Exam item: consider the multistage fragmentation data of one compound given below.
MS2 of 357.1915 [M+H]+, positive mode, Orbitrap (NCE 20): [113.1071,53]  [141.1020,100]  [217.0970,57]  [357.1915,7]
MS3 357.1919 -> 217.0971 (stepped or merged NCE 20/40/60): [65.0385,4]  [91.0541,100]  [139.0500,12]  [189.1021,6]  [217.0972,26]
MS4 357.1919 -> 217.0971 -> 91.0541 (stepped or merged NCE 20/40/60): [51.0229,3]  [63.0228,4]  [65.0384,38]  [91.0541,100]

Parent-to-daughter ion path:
C19H25N4O3+ -(C7H12N2O)-> C12H13N2O2+ -(C5H6N2O2)-> C7H7+
1. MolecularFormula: C19H24N4O3
2. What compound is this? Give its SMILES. O=C(NC1CCN(Cc2ccccc2)C1=O)N1CCN(C2CC2)C(=O)C1
